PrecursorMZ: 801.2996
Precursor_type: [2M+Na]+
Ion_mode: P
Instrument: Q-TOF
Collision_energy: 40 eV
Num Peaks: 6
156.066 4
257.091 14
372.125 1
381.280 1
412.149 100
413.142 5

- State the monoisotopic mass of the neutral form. 389.1562
- Formula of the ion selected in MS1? C34H44F6N6NaO8+
- Elemental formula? C17H22F3N3O4
- rdbe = 7
- Report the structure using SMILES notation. COCCN(CC(=O)O)C(=O)C1CCCN(c2ncccc2C(F)(F)F)C1
- What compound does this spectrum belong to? 2-[N-(2-methoxyethyl)-1-{1-[3-(trifluoromethyl)pyridin-2-yl]piperidin-3-yl}formamido]acetic acid
